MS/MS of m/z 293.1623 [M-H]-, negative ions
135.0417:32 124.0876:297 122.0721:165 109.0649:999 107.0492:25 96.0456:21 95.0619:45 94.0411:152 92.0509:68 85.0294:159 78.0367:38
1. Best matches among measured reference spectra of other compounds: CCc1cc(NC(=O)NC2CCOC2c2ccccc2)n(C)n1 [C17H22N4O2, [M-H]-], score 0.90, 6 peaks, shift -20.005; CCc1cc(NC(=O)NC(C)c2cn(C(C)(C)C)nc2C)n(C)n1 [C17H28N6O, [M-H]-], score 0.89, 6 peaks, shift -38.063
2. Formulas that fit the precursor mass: C14H22N4O3 (+1.3 ppm), C12H24F2N4S (+2.0 ppm), C11H23FN4O4 (-2.6 ppm), C14H25ClF2N2 (+7.3 ppm), C12H21F3N4O (+9.6 ppm); 13 CHNOPSFCl formulas within 10 ppm
3. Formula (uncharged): C14H22N4O3
4. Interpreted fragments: 124.0876 C6H10N3-, 122.0721 C6H8N3-, 109.0649 C7H9O-
5. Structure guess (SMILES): CCc1cc(NC(=O)N2CCOC3(CCOC3)C2)n(C)n1
6. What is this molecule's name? N-(3-ethyl-1-methyl-1H-pyrazol-5-yl)-2,6-dioxa-9-azaspiro[4.5]decane-9-carboxamide
7. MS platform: Bruker timsTOF Pro 2
8. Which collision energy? 60 eV
9. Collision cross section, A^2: 175.5
